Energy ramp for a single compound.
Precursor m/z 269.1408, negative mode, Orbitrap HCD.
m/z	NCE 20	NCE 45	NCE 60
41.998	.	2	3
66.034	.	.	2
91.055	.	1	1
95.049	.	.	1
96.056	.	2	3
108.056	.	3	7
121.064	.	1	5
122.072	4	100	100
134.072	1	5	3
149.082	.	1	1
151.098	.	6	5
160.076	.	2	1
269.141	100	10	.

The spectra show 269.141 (C15H17N4O-) as the strongest signal at low energy, with 122.072 (C6H8N3-) taking its place at high energy.
adduct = [M-H]-
fragments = 122.072 C6H8N3-
formula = C15H18N4O
name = 5-methyl-3-[1-(2-methylbenzoyl)pyrrolidin-3-yl]-1H-1,2,4-triazole
smiles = Cc1nc(C2CCN(C(=O)c3ccccc3C)C2)n[nH]1
